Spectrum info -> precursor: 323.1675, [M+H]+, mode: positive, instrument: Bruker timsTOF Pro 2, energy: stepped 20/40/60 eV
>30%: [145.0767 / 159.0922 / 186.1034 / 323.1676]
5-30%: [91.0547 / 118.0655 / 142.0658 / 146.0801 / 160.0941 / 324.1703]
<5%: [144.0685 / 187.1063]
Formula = C19H19FN4
Smiles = N1(c2ccc(F)cc2)CCN(c2ncnc3ccc(C)cc23)CC1
